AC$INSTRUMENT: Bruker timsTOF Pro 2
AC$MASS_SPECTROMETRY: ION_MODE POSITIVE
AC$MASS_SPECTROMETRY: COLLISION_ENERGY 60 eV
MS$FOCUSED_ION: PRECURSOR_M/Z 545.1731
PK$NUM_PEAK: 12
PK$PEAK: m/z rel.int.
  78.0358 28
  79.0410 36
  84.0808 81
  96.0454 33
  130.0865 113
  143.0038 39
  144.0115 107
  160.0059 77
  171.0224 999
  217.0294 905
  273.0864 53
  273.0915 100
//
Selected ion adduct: [2M+H]+
Monoisotopic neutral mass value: 272.0831
Candidate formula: C11H16N2O4S
Annotate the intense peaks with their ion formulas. 171.0224 C6H7N2O2S+; 144.0115 C5H6NO2S+; 130.0865 C6H12NO2+
Q: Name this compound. 2-[N-(butan-2-yl)pyridine-3-sulfonamido]acetic acid
Propose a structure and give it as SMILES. CCC(C)N(CC(=O)O)S(=O)(=O)c1cccnc1
